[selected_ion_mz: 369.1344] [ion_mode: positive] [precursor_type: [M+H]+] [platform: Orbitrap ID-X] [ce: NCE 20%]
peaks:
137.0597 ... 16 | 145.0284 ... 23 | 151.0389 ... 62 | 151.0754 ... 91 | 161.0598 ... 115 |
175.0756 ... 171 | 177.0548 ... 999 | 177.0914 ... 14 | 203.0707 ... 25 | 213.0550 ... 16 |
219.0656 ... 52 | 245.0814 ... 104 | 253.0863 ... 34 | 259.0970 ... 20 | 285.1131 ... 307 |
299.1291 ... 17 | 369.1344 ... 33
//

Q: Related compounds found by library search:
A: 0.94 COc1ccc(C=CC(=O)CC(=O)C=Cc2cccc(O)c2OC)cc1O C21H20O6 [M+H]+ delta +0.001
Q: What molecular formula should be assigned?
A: C21H20O6
Q: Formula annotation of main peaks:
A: 245.0814 C14H13O4+; 219.0656 C12H11O4+; 177.0548 C10H9O3+; 175.0756 C11H11O2+; 161.0598 C10H9O2+; 151.0754 C9H11O2+
Q: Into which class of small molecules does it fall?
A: Diarylheptanoids / Linear diarylheptanoids
Q: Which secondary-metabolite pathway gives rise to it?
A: Shikimates and Phenylpropanoids / Diarylheptanoids / Linear diarylheptanoids
Q: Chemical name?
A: curcumin
Q: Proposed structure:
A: C(=Cc1ccc(O)c(OC)c1)C(=O)CC(=O)C=Cc1ccc(O)c(OC)c1
